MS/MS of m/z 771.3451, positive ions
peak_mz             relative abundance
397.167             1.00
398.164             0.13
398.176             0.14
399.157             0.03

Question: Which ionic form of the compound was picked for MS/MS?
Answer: [2M+Na]+
Question: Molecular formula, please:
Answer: C19H26N4O2S
Question: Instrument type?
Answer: Bruker timsTOF Pro 2
Question: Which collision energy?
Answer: 60 eV
Question: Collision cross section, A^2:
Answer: 267.2
